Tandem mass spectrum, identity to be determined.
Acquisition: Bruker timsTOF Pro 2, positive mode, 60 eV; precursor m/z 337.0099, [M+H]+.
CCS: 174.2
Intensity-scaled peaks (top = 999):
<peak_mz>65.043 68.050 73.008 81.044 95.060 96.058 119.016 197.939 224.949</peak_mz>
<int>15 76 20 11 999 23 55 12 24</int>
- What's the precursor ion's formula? C13H11BrFN4O+
- Which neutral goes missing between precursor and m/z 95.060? C8H4BrFN2O
- Molecular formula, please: C13H10BrFN4O
- Double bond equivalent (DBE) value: 10
- List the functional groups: benzene ring; pyrazole; pyrimidine; aryl fluoride; aryl bromide
- Best-matching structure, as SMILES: c1(F)cc(Br)cc2c(=O)n(Cc3cnn(C)c3)cnc12
